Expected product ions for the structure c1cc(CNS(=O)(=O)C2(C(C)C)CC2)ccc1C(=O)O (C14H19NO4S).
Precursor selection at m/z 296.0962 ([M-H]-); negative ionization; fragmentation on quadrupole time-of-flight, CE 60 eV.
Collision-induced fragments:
- major [over 30%]: 79.9803 162.0592
- moderate [5 to 30%]: 78.9725
- minor [up to 5%]: 61.9694
CCS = 197.4
